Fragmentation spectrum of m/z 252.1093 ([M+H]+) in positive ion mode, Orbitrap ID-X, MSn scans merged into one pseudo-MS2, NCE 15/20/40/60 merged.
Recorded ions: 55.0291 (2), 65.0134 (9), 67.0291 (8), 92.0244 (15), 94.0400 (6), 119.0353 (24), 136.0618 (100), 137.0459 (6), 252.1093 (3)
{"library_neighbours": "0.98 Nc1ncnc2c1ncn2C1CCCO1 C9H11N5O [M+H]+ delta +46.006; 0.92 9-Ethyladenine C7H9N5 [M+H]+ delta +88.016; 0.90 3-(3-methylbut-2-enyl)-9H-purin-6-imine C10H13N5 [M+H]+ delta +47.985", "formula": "C10H13N5O3", "fragments": "136.0618 C5H6N5+; 119.0353 C5H3N4+", "class": "Nucleosides, nucleotides, and analogues > 5-deoxyribonucleosides", "np_class": "Carbohydrates / Nucleosides / Purine nucleos(t)ides", "name": "5'-deoxyadenosine", "smiles": "CC1OC(n2cnc3c(N)ncnc32)C(O)C1O"}
